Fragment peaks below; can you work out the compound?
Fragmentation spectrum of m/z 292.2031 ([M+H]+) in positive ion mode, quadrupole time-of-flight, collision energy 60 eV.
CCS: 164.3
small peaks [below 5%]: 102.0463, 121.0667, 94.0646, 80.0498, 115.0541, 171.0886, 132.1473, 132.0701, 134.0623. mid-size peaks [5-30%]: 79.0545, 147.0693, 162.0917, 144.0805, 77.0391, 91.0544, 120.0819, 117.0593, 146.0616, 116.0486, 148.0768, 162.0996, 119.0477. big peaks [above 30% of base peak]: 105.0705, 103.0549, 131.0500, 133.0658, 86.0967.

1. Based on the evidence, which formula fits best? C16H25N3O2
2. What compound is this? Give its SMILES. CNC(=O)c1cccc(CCNC(=O)CN(C)C(C)C)c1
